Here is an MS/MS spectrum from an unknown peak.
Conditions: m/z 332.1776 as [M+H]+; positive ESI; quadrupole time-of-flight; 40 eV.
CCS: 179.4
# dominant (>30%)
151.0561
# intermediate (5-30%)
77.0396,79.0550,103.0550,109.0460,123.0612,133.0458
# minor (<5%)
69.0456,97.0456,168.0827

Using [M+H]+, the arithmetic 332.1776 - 1.0073 gives 331.1703 Da for M.
Filtering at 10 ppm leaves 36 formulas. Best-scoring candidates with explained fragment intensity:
C11H22FN9S +0.1 ppm, 100%
C18H22FN3O2 +2.2 ppm, 100%
C11H19F2N9O +6.8 ppm, 100%
Same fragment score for C18H22FN3O2 and C11H22FN9S; reported formula C18H22FN3O2 (error +2.2 ppm, RDBE 9).
The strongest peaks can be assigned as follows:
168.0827 C9H11FNO+, loss of C9H12N2O
151.0561 C9H8FO+, loss of C9H15N3O
133.0458 C9H6F+, loss of C9H17N3O2
123.0612 C8H8F+, loss of C10H15N3O2
109.0460 C7H6F+, loss of C11H17N3O2; fluorobenzyl
69.0456 C3H5N2+, loss of C15H18FNO2
Which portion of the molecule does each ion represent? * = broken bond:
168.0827 *NC(=O)c1cc(F)ccc1CC
151.0561 *C(=O)c1cc(F)ccc1CC
123.0612 *c1cc(F)ccc1CC
109.0460 *Cc1ccc(F)cc1*
Assigned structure CCc1ccc(F)cc1C(=O)NC1CC(Cn2cccn2)CC1O; molecular formula C18H22FN3O2.
Isomers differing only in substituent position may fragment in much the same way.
